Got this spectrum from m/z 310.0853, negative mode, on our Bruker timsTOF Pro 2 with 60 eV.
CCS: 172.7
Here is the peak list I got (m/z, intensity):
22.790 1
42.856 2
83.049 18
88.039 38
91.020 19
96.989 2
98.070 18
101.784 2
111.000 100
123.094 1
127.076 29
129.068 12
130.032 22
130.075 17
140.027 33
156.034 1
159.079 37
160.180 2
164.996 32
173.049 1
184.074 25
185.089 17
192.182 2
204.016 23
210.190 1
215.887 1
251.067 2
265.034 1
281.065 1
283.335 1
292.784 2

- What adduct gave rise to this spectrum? [M-H]-
- Write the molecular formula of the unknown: C15H18ClNO4
- Identify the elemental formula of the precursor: C15H17ClNO4-
- Annotated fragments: 127.076 C7H11O2-, 111.000 C6H4Cl-, 91.020 C6H3O-, 88.039 C3H6NO2-, 83.049 C5H7O-
- 2D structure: c1cc(C2(C(=O)N(C)CC(=O)O)CCOCC2)ccc1Cl
